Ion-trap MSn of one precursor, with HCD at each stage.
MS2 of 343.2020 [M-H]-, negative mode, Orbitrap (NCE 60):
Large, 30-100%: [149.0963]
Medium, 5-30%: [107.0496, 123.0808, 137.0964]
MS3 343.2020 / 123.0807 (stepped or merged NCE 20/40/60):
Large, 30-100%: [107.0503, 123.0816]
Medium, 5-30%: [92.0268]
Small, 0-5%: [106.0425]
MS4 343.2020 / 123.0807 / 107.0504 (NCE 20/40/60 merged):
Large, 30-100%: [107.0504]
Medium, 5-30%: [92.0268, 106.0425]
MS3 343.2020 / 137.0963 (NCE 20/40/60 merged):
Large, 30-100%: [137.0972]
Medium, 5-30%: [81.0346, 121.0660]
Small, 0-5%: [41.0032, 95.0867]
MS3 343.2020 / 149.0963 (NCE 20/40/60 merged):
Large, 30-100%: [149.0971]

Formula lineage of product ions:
C20H27N2O3-, minus C12H16N2O2 gives C8H11O-, minus CH4 gives C7H7O-
C20H27N2O3-, minus C11H14N2O2 gives C9H13O-
C20H27N2O3-, minus C10H14N2O2 gives C10H13O-
- Predicted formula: C20H28N2O3
- Name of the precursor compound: N'-[(1Z)-3,3-dimethyl-5-oxocyclohexylidene]-2-[5-methyl-2-(propan-2-yl)phenoxy]acetohydrazide
- Propose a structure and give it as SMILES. Cc1ccc(C(C)C)c(OCC(=O)NN=C2CC(=O)CC(C)(C)C2)c1
